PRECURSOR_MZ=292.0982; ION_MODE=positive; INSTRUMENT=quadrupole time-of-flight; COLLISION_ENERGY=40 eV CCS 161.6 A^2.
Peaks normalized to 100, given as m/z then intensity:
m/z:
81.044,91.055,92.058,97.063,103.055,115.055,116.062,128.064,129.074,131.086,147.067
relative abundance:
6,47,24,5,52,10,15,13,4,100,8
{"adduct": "[M+Na]+", "precursor_ion": "C13H19NNaO3S+", "fragments": "131.086 C10H11+; 103.055 C8H7+; 91.055 C7H7+", "formula": "C13H19NO3S", "rdbe": "5", "smiles": "COCCS(=O)(=O)NC1(c2ccccc2)CCC1", "name": "2-methoxy-N-(1-phenylcyclobutyl)ethane-1-sulfonamide"}
